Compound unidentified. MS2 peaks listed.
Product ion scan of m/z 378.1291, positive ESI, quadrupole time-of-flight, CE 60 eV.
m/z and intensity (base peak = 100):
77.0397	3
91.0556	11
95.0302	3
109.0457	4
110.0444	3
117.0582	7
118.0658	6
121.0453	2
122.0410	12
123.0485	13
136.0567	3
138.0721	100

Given [M+H]+, one obtains M = 378.1291 - 1.0073 = 377.1218 Da.
Formula: C18H20FN3O3S, +2.3 ppm, RDBE 10 (one of 115 candidates at 10 ppm).
Here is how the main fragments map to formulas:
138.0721 C8H9FN+, loss of C10H12N2O3S
122.0410 C7H5FN+, loss of C11H16N2O3S
109.0457 C7H6F+, loss of C11H15N3O3S; fluorobenzyl
Substructure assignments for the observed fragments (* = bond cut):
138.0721 *CN(C)c1ccccc1F
122.0410 *N(C)c1ccccc1F
ID: CC1Cc2cc(S(N)(=O)=O)ccc2N1C(=O)CN(C)c1ccccc1F  FORMULA: C18H20FN3O3S
